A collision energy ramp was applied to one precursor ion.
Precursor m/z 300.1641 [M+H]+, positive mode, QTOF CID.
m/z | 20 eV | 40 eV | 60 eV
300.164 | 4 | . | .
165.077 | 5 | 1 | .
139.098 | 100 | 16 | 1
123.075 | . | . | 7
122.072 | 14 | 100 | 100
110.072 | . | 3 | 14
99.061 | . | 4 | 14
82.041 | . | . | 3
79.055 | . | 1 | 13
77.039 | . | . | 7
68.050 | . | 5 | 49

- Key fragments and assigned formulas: 99.061 C6H8F+, 68.050 C4H6N+
- Empirical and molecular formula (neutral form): C13H19F2N5O
- What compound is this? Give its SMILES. N(C(=O)NCc1nc(C2CC2)n[nH]1)C1CCC(F)(F)CC1
- Any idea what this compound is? 3-[(3-cyclopropyl-1H-1,2,4-triazol-5-yl)methyl]-1-(4,4-difluorocyclohexyl)urea
